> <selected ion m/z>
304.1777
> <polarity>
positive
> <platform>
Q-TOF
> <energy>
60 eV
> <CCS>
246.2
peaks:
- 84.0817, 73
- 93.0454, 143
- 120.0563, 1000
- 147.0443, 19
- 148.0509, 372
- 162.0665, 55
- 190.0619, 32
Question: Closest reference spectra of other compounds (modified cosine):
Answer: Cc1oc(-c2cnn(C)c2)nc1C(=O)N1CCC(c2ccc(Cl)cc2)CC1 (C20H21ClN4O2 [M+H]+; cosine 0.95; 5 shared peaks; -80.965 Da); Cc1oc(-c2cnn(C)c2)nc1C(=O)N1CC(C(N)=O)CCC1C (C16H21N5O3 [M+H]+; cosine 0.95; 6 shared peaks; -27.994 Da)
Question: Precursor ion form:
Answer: [M+H]+
Question: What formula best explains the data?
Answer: C15H21N5O2
Question: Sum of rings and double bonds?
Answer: 8
Question: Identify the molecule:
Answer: N-methyl-1-[5-methyl-2-(1-methyl-1H-pyrazol-4-yl)-1,3-oxazole-4-carbonyl]piperidin-3-amine
Question: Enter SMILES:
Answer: CNC1CCCN(C(=O)c2nc(-c3cnn(C)c3)oc2C)C1
